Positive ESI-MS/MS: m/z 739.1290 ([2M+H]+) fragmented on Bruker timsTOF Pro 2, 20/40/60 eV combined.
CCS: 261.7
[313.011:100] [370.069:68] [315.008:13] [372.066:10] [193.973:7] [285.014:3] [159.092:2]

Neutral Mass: 369.0606
Formula: C18H15N3O2S2
Fragments: 193.973 C8H4NOS2+
Smiles: O=C(NC1CC1)c1cccc(NC(=O)c2csc(-c3cccs3)n2)c1
